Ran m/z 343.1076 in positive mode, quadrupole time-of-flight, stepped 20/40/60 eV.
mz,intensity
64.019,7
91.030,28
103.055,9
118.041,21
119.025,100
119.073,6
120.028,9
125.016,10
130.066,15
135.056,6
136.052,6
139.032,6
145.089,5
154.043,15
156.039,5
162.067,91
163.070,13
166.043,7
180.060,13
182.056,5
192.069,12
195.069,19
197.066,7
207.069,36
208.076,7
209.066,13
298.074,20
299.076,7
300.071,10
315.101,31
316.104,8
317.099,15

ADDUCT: [M+H]+
NEUTRAL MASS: 342.0996
DIAGNOSTIC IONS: 125.016 = chlorobenzyl
FORMULA: C16H15ClN6O
RDBE: 12
SMILES: O=C(c1ccc2nnnn2c1)N1CCNC(c2ccc(Cl)cc2)C1
